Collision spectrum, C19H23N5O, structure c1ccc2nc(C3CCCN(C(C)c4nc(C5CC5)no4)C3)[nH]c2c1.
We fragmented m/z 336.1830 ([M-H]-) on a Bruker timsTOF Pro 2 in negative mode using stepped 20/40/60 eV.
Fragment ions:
intense at m/z 336.1841 [C19H22N5O-]	226.1359 [C14H16N3-].
moderate at m/z 269.1412	143.0611 [C9H7N2-].
faint at m/z 200.1187 [C12H14N3-]	171.0922 [C11H11N2-]	131.0612 [C8H7N2-]	130.0534 [C8H6N2-]	117.0461 [C7H5N2-].
Ion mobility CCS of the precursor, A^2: 192.4
